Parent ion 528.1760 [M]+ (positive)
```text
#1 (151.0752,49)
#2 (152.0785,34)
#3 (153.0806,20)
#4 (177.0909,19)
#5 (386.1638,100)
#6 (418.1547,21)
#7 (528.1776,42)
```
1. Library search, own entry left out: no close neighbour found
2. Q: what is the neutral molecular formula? C29H26N3O7+
3. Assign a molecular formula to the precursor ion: C29H26N3O7+
4. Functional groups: carboxylic acid, imide, aniline nitrogen, benzene ring
5. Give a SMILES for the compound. c1cc2c(-c3ccc(C(=O)ON4C(=O)CCC4=O)cc3C(=O)O)c3ccc(=[N+](C)C)cc-3oc2cc1N(C)C
6. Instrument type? Orbitrap ID-X
7. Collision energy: NCE 45%
